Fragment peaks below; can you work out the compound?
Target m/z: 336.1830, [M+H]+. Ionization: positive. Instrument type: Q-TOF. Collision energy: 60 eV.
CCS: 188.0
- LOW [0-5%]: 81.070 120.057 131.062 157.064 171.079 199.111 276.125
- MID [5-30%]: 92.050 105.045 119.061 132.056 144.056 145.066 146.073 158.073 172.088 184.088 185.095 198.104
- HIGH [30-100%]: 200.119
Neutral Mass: 335.1746
Precursor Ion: C19H22N5O+
Fragments: 200.119 C12H14N3+, 172.088 C10H10N3+, 158.073 C9H8N3+
Formula: C19H21N5O
Rdbe: 12
Groups: amide, pyridine, imidazole
Smiles: Cc1cc(C(=O)NCc2ccncc2)c2nc3n(c2n1)CCCCC3
Name: 4-methyl-N-[(pyridin-4-yl)methyl]-1,3,8-triazatricyclo[7.5.0.0,2,7]tetradeca-2,4,6,8-tetraene-6-carboxamide
